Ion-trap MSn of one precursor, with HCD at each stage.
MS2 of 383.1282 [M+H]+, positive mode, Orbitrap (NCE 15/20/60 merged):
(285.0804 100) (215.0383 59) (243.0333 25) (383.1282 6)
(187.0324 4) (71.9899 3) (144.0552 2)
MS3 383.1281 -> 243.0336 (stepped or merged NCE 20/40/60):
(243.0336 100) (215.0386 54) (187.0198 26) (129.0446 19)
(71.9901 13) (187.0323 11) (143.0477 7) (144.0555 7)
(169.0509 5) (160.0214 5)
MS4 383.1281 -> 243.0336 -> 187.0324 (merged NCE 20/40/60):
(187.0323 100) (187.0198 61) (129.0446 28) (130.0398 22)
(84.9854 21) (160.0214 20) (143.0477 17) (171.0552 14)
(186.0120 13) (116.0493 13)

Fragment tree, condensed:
C18H19N6O2S+ -(C7H12N2O)-> C11H7N4OS+ -(CN2O)-> C10H7N2S+
Question: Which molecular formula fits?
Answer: C18H18N6O2S
Question: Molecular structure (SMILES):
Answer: Cc1cc(NC(=O)CSc2nnc3c4ccccc4n(C(C)C)c3n2)no1
Question: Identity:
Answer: 2-(9-Isopropyl-9H-1,3,4,9-tetraaza-fluoren-2-ylsulfanyl)-N-(5-methyl-isoxazol-3-yl)-acetamide
